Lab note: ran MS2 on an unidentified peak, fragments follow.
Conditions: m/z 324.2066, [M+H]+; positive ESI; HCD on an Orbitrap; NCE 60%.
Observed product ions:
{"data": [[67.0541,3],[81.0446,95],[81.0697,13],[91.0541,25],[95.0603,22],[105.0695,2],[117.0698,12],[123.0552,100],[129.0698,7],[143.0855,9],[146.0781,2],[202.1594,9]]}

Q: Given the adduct [M+H]+, what is the neutral mass? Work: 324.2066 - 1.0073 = 323.1993 Da.
For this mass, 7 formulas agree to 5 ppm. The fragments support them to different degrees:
C10H23F2N9O -0.1 ppm, 48%
C20H25N3O -1.4 ppm, 96%
C15H25F4N3 +2.7 ppm, 44%
C13H22FN9 +3.4 ppm, 63%
C17H26FN3O2 -4.9 ppm, 96%
Tie-break: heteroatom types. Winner C20H25N3O (-1.4 ppm, RDBE 10); runner-up C17H26FN3O2 needs more element kinds.
Fragment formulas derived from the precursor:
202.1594 C14H20N+, loss of C6H6N2O
143.0855 C11H11+, loss of C9H15N3O
129.0698 C10H9+, loss of C10H17N3O
123.0552 C6H7N2O+, loss of C14H19N
117.0698 C9H9+, loss of C11H17N3O
95.0603 C5H7N2+, loss of C15H19NO
91.0541 C7H7+, loss of C13H19N3O; benzyl/tropylium
81.0697 C6H9+, loss of C14H17N3O
81.0446 C4H5N2+, loss of C16H21NO
Here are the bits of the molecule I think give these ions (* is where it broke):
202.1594 *N1C2CCC1CC(Cc1ccccc1)C2
129.0698 *CC(C*)Cc1ccccc1
123.0552 *C(=O)CCc1ncc[nH]1
95.0603 *CCc1ncc[nH]1
All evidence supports C20H25N3O with the connectivity C(CC(=O)N1C2CCC1CC(Cc1ccccc1)C2)c1ncc[nH]1.
